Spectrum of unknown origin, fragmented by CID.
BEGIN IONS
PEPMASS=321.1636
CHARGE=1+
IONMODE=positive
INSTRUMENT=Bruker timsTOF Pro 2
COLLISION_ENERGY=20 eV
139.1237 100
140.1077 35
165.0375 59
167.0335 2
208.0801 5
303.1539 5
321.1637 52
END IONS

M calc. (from [M+H]+): 321.1636 - 1.0073 = 320.1563 Da
35 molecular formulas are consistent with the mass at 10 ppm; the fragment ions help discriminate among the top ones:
C17H24N2O2S +1.5 ppm, 99%
C12H19F3N6O -2.9 ppm, 68%
C12H25ClN6S +4.2 ppm, 79%
C14H22F2N2O4 +4.9 ppm, 68%
C10H21FN8OS +6.3 ppm, 98%
The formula C17H24N2O2S best accounts for the observed fragments, at +1.5 ppm and RDBE 7.
Going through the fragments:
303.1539 C17H23N2OS+, loss of water (H2O)
208.0801 C11H14NOS+, loss of C6H11NO
165.0375 C9H9OS+, loss of C8H16N2O
140.1077 C8H14NO+, loss of C9H11NOS
139.1237 C8H15N2+, loss of C9H10O2S
Compound: O=C(NCCN1CCCCCC1=O)c1csc2c1CCCC2; Formula: C17H24N2O2S
